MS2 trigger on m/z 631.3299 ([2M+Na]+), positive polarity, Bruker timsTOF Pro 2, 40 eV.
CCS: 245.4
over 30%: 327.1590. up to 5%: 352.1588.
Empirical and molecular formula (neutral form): C16H21FN4O. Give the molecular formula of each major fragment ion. 327.1590 C16H21FN4NaO+. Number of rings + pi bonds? 8.
